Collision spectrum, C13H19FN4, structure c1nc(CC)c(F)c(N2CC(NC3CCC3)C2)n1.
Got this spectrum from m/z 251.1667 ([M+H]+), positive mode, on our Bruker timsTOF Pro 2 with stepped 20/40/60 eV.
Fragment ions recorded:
Mid-size peaks, 5-30%: [98.0412	125.0521	139.0560	142.0787	165.0710	168.0941	197.1205	223.1360]
Big peaks, 30-100%: [110.0974	154.0787	180.0943	251.1678]
CCS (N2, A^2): 161.3
